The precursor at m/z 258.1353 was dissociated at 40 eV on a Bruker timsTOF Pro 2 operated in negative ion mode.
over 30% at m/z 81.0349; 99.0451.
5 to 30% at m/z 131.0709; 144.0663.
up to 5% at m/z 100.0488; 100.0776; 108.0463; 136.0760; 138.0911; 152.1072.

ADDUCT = [M-H]-
NEUTRAL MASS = 259.1420
FRAGMENTS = 131.0709 C6H11O3-, 99.0451 C5H7O2-, 81.0349 C5H5O-
FORMULA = C12H21NO5
RDBE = 3
SMILES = COC(C)(C)CC(=O)N1CCOC(CC(=O)O)C1
